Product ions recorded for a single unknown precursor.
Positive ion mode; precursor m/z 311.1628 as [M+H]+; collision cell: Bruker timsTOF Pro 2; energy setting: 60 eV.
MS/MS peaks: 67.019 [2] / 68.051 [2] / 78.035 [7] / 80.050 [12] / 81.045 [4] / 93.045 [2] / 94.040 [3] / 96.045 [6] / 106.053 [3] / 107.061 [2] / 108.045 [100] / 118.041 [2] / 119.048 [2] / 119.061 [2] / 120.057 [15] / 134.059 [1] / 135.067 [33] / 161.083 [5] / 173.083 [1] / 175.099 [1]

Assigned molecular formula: C16H18N6O. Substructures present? amide, aniline nitrogen, pyrrolidine, imidazole. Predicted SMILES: Cc1[nH]ccc1C(=O)N1CCC(Nc2ccc3nccn3n2)C1. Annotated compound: N-{imidazo[1,2-b]pyridazin-6-yl}-1-(2-methyl-1H-pyrrole-3-carbonyl)pyrrolidin-3-amine.
